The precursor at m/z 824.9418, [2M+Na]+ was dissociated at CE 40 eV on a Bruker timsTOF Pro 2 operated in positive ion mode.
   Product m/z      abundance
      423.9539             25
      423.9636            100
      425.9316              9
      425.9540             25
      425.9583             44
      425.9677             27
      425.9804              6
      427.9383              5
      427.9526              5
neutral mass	400.9755
formula	C15H16BrNO3S2
